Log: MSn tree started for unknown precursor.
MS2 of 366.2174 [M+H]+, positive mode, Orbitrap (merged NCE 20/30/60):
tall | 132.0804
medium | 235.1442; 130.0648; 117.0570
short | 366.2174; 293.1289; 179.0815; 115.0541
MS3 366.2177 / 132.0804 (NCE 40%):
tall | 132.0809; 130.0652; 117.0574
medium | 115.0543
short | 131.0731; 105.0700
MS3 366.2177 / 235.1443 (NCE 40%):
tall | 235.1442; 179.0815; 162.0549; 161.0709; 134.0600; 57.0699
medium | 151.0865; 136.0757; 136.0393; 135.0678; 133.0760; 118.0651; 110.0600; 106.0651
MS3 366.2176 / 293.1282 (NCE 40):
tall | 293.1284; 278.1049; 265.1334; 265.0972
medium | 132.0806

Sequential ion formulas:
C22H28N3O2+, minus C13H18N2O2 gives C9H10N+
C22H28N3O2+, minus C9H9N gives C13H19N2O2+
C22H28N3O2+, minus C4H11N gives C18H17N2O2+
Give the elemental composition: C22H27N3O2. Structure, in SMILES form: c12cccnc1C(N(CC(C)C)C(=O)c1cc(C3CC3)[nH]c(=O)c1)CCC2.
